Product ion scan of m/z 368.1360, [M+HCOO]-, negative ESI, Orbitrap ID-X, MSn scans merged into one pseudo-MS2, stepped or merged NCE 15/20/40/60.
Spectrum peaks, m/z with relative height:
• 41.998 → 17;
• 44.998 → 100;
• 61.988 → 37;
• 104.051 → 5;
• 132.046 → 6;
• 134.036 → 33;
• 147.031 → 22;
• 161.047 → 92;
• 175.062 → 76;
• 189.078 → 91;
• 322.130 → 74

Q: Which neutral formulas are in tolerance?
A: C17H25NOS2 (+0.1 ppm), C17H17N5O2 (-1.3 ppm), C14H23F2NO3S (+3.5 ppm); 18 CHNOPSFCl formulas within 5 ppm
Q: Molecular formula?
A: C17H17N5O2
Q: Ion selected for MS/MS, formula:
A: C18H18N5O4-
Q: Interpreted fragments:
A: 322.130 C17H16N5O2-, 189.078 C9H9N4O-, 175.062 C8H7N4O-, 161.047 C7H5N4O-, 147.031 C6H3N4O-
Q: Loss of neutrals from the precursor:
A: CH2O2 (formic acid from the adduct) to 322.130
Q: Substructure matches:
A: amide, benzene ring, imidazole, pyrimidine
Q: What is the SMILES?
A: O=C(Cn1cnc2nc3n(c2c1=O)CCC3)NCc1ccccc1
